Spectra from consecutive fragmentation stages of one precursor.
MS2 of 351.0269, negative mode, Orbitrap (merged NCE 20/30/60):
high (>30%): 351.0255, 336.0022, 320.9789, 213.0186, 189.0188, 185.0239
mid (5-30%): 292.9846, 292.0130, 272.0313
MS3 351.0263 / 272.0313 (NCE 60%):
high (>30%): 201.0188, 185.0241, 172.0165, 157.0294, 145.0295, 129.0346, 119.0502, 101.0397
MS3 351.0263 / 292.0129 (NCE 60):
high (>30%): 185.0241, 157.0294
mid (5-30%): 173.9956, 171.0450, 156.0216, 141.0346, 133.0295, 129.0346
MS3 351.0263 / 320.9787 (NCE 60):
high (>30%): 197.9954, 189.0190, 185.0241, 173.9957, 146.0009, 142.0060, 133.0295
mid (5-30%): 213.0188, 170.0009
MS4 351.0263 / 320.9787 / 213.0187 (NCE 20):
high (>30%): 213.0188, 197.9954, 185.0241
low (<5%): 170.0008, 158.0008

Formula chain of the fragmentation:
C16H12ClO7-, minus C2H4ClO gives C14H8O6-
C16H12ClO7-, minus C2H3O2 gives C14H9ClO5-
C16H12ClO7-, minus C2H6 gives C14H6ClO7-, minus C2HClO3 gives C12H5O4-
State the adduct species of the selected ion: [M-H]-
Identify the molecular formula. C16H13ClO7
What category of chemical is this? Phenylpropanoids and polyketides / Isocoumarins and derivatives
Annotated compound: (1R)-2-chloro-1,7-dihydroxy-3,9-dimethoxy-1-methylbenzo[c]chromene-4,6-dione
Proposed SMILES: c1(OC)cc(O)c2c(=O)oc3c(c2c1)C(C)(O)C(Cl)=C(OC)C3=O
Source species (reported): Rhizopycnis vagum
